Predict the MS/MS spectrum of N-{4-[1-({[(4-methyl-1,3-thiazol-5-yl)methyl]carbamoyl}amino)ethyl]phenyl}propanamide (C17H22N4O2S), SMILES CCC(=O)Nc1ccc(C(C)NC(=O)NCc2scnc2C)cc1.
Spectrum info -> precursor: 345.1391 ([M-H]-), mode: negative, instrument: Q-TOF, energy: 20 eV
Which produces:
masses = [127.034,170.039,174.092,345.138];
heights = [336,655,999,110];
annotation = ["C5H7N2S-","C6H8N3OS-","C11H12NO-","C17H21N4O2S-"]
CCS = 182.4
